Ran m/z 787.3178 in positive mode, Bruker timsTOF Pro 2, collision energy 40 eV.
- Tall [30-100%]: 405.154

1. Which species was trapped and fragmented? [2M+Na]+
2. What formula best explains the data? C20H22N4O4
3. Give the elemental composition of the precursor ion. C40H44N8NaO8+
